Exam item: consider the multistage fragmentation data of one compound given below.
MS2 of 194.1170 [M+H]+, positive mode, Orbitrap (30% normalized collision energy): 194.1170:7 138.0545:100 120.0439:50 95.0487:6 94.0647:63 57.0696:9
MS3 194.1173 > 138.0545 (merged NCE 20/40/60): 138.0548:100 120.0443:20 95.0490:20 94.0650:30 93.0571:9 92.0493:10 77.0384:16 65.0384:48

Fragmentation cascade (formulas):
C11H16NO2+ -(C4H8)-> C7H8NO2+
Which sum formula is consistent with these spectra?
C11H15NO2
Translate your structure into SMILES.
Nc1ccc(C(=O)OCCCC)cc1
What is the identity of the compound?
Butyl 4-aminobenzoate
